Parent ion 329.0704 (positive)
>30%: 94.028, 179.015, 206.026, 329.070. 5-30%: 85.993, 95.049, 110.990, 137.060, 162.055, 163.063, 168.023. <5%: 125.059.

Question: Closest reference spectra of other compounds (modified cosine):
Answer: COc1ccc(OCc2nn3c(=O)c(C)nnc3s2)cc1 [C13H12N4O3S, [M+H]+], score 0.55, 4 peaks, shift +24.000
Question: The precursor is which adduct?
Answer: [M+H]+
Question: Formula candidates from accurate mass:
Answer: C15H12N4O3S (+0.3 ppm), C12H16ClF3N2OS (+2.2 ppm), C8H15ClFN6O3P (+4.7 ppm); 47 CHNOPSFCl formulas within 5 ppm
Question: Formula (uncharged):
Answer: C15H12N4O3S
Question: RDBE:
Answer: 12
Question: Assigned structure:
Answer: COc1cccc(OCc2nn3c(-c4ccco4)nnc3s2)c1
Question: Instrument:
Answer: Orbitrap ID-X
Question: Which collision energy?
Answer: stepped or merged NCE 20/30/60
